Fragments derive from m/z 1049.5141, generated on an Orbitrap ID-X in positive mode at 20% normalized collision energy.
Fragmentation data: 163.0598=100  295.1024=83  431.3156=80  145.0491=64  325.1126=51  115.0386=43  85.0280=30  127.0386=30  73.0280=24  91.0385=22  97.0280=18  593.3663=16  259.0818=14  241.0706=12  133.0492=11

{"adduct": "[M+H]+", "formula": "C50H80O23", "np_class": "Terpenoids > Steroids > Spirostane steroids", "groups": "ketone, alcohol, glycoside, steroid-type tetracycle", "name": "Terrestrosin D", "smiles": "CC1CCC2(OC1)OC1CC3C4CCC5CC(OC6OC(CO)C(OC7OC(CO)C(O)C(OC8OCC(O)C(O)C8O)C7OC7OC(CO)C(O)C(O)C7O)C(O)C6O)CCC5(C)C4CC(=O)C3(C)C1C2C", "main_family": "Zygophyllaceae"}
